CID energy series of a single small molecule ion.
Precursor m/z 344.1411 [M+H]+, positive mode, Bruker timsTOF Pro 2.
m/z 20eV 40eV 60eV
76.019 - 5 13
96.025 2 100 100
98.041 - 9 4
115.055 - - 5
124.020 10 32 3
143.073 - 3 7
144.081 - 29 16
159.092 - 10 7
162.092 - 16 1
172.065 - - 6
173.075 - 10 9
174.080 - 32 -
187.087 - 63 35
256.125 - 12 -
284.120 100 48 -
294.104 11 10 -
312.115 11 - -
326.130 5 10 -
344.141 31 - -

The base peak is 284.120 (C16H15FN3O+) when the collision energy is low and 96.025 (C5H3FN+) when it is high.
Formula: C18H18FN3O3
Smiles: COCC(=O)N1CCCc2ccc(NC(=O)c3ccc(F)cn3)cc21
